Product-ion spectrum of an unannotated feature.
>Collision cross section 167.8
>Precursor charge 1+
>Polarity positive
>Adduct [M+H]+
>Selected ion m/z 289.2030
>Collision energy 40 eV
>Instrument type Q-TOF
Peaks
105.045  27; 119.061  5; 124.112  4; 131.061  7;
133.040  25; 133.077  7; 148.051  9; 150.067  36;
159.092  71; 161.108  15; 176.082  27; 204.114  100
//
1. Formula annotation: C16H24N4O
2. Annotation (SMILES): N1(C2CCN(c3ccnc(C(N)=O)c3)CC2)CCCCC1
